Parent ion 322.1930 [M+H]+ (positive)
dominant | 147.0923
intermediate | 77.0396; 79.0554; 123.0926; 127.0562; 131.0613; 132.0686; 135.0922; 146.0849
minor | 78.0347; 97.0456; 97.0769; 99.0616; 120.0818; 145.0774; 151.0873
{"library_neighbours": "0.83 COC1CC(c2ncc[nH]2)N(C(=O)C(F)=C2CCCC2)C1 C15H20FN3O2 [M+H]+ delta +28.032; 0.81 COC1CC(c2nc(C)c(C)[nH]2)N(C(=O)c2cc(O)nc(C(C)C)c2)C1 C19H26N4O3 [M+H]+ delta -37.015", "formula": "C17H24FN3O2", "fragments": "135.0922 C8H11N2+, 132.0686 C8H8N2+, 127.0562 C7H8FO+, 99.0616 C6H8F+, 97.0456 C6H6F+", "smiles": "COC1CC(c2nc(C)c(C)[nH]2)N(C(=O)C(F)=C2CCCC2)C1", "instrument": "Bruker timsTOF Pro 2", "collision_energy": "60 eV", "ccs": "180.5"}
